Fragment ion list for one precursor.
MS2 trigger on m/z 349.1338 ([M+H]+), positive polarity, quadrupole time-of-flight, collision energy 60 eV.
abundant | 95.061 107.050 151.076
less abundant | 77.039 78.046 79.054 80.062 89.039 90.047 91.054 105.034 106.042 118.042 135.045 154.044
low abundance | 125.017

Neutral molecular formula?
C16H20N4O3S
Canonical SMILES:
COc1ccc(CNC(=O)CSc2nc(C)cc(N)n2)cc1OC
Title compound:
2-[(4-amino-6-methylpyrimidin-2-yl)sulfanyl]-N-[(3,4-dimethoxyphenyl)methyl]acetamide
